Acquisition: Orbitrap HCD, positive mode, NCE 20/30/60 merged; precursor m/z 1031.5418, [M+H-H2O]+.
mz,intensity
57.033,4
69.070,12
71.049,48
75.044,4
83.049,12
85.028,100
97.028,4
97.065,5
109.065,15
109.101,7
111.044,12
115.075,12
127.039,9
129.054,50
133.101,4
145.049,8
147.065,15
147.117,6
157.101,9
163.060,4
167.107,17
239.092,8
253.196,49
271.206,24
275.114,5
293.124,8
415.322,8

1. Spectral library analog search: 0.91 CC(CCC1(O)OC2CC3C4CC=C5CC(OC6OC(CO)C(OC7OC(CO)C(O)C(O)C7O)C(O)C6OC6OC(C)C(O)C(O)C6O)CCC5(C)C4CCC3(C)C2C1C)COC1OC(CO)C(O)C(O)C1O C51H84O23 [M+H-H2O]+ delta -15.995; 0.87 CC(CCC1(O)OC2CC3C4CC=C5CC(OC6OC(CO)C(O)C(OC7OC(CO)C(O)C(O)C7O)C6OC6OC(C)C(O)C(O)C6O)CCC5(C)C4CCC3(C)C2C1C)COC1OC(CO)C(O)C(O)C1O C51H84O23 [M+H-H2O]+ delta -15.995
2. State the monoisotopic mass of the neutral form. 1048.5454
3. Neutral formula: C51H84O22
4. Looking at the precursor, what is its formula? C51H83O21+
5. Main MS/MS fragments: 129.054 C6H9O3+; 85.028 C4H5O2+; 71.049 C4H7O+
6. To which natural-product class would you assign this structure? Terpenoids; Steroids; Furostane steroids
7. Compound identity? Protodioscin
8. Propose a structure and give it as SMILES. CC(CCC1(O)OC2CC3C4CC=C5CC(OC6OC(CO)C(OC7OC(C)C(O)C(O)C7O)C(O)C6OC6OC(C)C(O)C(O)C6O)CCC5(C)C4CCC3(C)C2C1C)COC1OC(CO)C(O)C(O)C1O
